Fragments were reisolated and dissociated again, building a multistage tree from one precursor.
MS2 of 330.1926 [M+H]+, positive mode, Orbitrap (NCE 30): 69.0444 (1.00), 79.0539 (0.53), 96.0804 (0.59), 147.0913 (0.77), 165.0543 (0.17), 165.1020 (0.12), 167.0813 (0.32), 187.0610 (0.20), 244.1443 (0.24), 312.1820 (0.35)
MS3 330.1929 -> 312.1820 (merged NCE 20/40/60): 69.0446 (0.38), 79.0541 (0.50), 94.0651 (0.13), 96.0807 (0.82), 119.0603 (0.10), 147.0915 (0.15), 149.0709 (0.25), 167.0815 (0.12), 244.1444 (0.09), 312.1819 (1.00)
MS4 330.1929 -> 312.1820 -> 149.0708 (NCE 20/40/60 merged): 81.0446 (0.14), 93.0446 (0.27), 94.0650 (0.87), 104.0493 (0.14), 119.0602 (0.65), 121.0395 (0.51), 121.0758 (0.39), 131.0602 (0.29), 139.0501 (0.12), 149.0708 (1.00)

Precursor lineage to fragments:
C17H24N5O2+ -(H2O)-> C17H22N5O+ -(C9H13N3)-> C8H9N2O+
Question: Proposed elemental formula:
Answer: C17H23N5O2
Question: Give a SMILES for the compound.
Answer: O=C(NC1CC(Cn2cccn2)CC1O)c1[nH]ncc1C1CCC1
